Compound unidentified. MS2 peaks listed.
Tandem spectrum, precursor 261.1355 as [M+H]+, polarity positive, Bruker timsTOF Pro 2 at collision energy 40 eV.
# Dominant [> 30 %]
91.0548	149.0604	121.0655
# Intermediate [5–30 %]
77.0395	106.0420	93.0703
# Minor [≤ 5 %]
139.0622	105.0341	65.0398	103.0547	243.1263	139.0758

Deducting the [M+H]+ adduct from the precursor gives 261.1355 - 1.0073 = 260.1282 Da.
12 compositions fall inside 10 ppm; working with C13H16N4O2 (+3.5 ppm; RDBE 8).
Identify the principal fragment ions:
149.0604 C9H9O2+, loss of C4H8N4
139.0622 C5H7N4O+, loss of C8H10O
121.0655 C8H9O+, loss of C5H8N4O
105.0341 C7H5O+, loss of C6H12N4O; benzoyl
93.0703 C7H9+, loss of C6H8N4O2
91.0548 C7H7+, loss of C6H10N4O2
77.0395 C6H5+, loss of C7H12N4O2; phenyl
Putative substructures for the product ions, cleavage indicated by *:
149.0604 *C(=O)c1ccc(C)c(OC)c1
139.0622 *C(=O)Nc1nc(C)nn1C
121.0655 *c1ccc(C)c(OC)c1
93.0703 *c1ccc(C)c(*)c1
It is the C13H16N4O2 compound drawn as COc1cc(C(=O)Nc2nc(C)nn2C)ccc1C.
